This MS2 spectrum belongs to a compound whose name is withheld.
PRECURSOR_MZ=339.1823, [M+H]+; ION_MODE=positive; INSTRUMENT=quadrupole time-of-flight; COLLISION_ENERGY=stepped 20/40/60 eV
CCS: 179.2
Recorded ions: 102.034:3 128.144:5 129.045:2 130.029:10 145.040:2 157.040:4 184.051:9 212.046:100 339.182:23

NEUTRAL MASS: 338.1743
PRECURSOR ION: C19H23N4O2+
FORMULA: C19H22N4O2
SMILES: CC1(C)CCCN(C(=O)c2c[nH]n3c2nc(=O)c2ccccc23)CC1
